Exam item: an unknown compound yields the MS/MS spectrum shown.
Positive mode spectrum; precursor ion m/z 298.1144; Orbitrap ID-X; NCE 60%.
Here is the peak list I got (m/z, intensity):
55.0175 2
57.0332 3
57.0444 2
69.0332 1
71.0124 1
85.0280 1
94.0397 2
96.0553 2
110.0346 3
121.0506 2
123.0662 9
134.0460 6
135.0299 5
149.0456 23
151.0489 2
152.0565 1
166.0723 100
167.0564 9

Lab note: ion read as [M+H]+, so M = 298.1144 - 1.0073 = 297.1071 Da.
Note: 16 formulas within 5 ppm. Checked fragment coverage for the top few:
C9H17F2N5O2S +0.1 ppm, 15%
C11H15N5O5 -0.7 ppm, 100%
C11H23NO4S2 +0.9 ppm, 86%
C12H19N5S2 -3.6 ppm, 89%
C12H16FN5OS +3.9 ppm, 93%
The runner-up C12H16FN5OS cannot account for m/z 71.0124, which C11H15N5O5 explains as C3H3O2+.
Taking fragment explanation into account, C11H15N5O5 ranks highest (-0.7 ppm; RDBE 7).
Annotated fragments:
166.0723 C6H8N5O+, loss of an anhydropentose (C5H8O4)
149.0456 C6H5N4O+, loss of C5H11NO4
135.0299 C5H3N4O+, loss of C6H13NO4
134.0460 C5H4N5+, loss of C6H12O5
123.0662 C5H7N4+, loss of C6H9NO5
Fragment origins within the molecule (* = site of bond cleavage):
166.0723 *n1cnc2c(N)nc(OC)nc21
149.0456 *c1nc(OC)nc2c1ncn2*
134.0460 *c1nc(N)c2ncn(*)c2n1
It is Spongosine, C11H15N5O5; SMILES string COc1nc(N)c2ncn(C3OC(CO)C(O)C3O)c2n1.
Predicted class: Purine nucleosides
Organism(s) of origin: Vibrio harveyi
